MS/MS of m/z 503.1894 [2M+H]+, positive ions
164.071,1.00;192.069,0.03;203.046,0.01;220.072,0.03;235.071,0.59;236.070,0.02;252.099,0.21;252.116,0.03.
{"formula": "C11H13N3O4", "smiles": "COC(=O)c1cccc(NCC(=O)NC(N)=O)c1", "instrument": "Bruker timsTOF Pro 2", "collision_energy": "40 eV", "ccs": "216.5"}
